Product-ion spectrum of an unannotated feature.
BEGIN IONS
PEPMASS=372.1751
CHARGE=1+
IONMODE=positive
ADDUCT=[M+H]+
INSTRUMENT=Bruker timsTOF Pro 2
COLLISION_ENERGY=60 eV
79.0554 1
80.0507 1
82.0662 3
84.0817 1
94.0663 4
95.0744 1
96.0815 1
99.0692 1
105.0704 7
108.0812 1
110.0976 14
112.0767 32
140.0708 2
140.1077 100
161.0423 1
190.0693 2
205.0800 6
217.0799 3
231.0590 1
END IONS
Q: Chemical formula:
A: C20H25N3O2S
Q: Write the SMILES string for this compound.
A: Cc1cccc(Cc2cnc(NC(=O)CN3CCOC4(CCC4)C3)s2)c1
